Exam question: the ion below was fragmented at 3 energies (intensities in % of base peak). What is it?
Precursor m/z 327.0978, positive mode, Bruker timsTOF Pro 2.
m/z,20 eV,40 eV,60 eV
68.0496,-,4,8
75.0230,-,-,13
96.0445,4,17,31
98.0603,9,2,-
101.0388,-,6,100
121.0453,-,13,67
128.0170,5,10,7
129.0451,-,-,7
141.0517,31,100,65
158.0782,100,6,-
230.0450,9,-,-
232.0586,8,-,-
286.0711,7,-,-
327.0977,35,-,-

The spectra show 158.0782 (C8H10F2N+) as the strongest signal at low energy, with 101.0388 (C8H5+) taking its place at high energy.
ADDUCT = [M+H]+
FORMULA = C15H16F2N2O2S
SMILES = Cc1cc(CSCC(=O)NCCc2c(F)cccc2F)on1
